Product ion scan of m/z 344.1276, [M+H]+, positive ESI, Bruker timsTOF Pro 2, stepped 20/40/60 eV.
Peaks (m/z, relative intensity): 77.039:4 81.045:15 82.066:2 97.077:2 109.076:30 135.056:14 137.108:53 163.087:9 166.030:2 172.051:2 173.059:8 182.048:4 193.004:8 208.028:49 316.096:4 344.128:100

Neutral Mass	343.1200
Precursor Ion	C17H19ClN5O+
Fragments	208.028 C9H7ClN3O+; 163.087 C9H11N2O+; 137.108 C8H13N2+; 135.056 C7H7N2O+; 109.076 C6H9N2+
Diagnostic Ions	77.039 = phenyl
Formula	C17H18ClN5O
Rdbe	11
Groups	amide; benzene ring; imidazole; pyrazole; aryl chloride
Smiles	CCn1nc(C2CC2)cc1C(=O)Nc1nc2cccc(Cl)c2n1C
